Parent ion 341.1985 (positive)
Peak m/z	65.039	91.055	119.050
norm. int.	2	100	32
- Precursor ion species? [M+H]+
- If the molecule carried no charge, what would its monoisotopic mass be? 340.1899
- Candidate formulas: C15H32O6S (-2.2 ppm), C19H24N4O2 (+3.8 ppm), C24H24N2 (-8.0 ppm); 35 CHNOPSFCl formulas within 10 ppm
- Elemental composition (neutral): C19H24N4O2
- Identify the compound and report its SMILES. COc1cc(C)nc(N2CCCN(C(=O)c3cccc(C)c3)CC2)n1
- Instrument: Bruker timsTOF Pro 2
- Energy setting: 60 eV
- CCS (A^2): 176.7
